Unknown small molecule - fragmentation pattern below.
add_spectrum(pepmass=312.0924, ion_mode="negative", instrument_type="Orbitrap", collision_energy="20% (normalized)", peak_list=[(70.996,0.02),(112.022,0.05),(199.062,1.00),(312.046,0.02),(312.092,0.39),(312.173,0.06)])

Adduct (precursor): [M-H]-
Computed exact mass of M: 313.0997
Precursor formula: C15H14N5OS-
Peak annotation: 199.062 C10H7N4O-; 112.022 C5H6NS-
Ion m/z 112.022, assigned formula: C5H6NS-
Loss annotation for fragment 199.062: C5H7NS
Which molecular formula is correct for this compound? C15H15N5OS
Double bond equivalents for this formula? 11
Anyone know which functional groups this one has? amide; benzene ring; thiazole
Propose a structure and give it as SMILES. Cc1nc(-c2cccc(NC(=O)c3sc(C)nc3C)c2)n[nH]1
